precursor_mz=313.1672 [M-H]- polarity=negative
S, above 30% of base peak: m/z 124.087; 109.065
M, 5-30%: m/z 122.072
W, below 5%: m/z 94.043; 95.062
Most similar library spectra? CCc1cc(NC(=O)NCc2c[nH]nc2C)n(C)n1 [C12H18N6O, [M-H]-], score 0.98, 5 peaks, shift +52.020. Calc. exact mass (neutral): 314.1743. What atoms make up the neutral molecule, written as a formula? C17H22N4O2. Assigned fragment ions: 124.087 C6H10N3-; 122.072 C6H8N3-; 109.065 C7H9O-. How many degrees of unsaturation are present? 9. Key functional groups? urea; benzene ring; pyrazole. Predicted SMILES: O=C(Nc1cc(CC)nn1C)NC1CCOC1c1ccccc1. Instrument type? Bruker timsTOF Pro 2. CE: 40 eV. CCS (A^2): 184.3.
